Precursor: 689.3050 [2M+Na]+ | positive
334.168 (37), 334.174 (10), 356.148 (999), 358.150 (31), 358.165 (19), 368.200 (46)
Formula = C18H23NO5
Instrument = Bruker timsTOF Pro 2
Collision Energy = 40 eV
Ccs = 252.4
